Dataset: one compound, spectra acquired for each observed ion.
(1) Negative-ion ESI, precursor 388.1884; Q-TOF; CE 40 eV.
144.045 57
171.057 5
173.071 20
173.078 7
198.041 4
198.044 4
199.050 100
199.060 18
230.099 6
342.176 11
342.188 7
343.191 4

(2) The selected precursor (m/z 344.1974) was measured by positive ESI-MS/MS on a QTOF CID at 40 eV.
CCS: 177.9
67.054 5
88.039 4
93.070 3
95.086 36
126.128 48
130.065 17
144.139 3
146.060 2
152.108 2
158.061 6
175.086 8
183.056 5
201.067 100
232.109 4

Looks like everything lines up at 343.1902 from 388.1884 as [M+HCOO]-; 343.1901 from 344.1974 as [M+H]+ neutral.
{"formula": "C19H25N3O3", "fragments": "from the [M+H]+ precursor, 201.067 C11H9N2O2+; 175.086 C10H11N2O+; 130.065 C9H8N+; 126.128 C8H16N+; 95.086 C7H11+", "smiles": "CN(CC1CCCCC1O)C(=O)NCc1cc(=O)[nH]c2ccccc12", "name": "3-[(2-hydroxycyclohexyl)methyl]-3-methyl-1-[(2-oxo-1,2-dihydroquinolin-4-yl)methyl]urea"}
